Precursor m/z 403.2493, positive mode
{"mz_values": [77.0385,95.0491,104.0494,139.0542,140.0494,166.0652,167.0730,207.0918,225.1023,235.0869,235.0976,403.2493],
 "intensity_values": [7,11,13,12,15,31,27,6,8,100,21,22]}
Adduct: [M+H]+
Formula: C25H30N4O
Fragments: 235.0869 C15H11N2O+, 104.0494 C7H6N+, 95.0491 C6H7O+
Smiles: Cc1nc2cc(C(=O)N3CCCC(C4CCCNC4)C3)ccc2n1-c1ccccc1
Instrument: Orbitrap ID-X, MSn scans merged into one pseudo-MS2
Collision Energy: NCE 20/40/45/60 merged
